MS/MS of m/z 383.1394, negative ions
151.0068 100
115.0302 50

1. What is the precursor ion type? [M-H]-
2. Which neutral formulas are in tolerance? C19H21ClN6O (+0.4 ppm), C18H31Cl2FOS (+2.6 ppm), C13H22F6N2O4 (-4.4 ppm); 115 CHNOPSFCl formulas within 10 ppm
3. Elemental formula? C19H21ClN6O
4. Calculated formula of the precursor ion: C19H20ClN6O-
5. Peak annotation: 151.0068 C7H4ClN2-; 115.0302 C7H3N2-
6. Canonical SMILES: CN1CCN(c2cc(CNC(=O)c3n[nH]c4ccc(Cl)cc34)ccn2)CC1
7. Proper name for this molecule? 5-chloro-N-{[2-(4-methylpiperazin-1-yl)pyridin-4-yl]methyl}-1H-indazole-3-carboxamide
8. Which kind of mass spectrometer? Bruker timsTOF Pro 2
9. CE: 60 eV
10. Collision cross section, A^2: 192.5
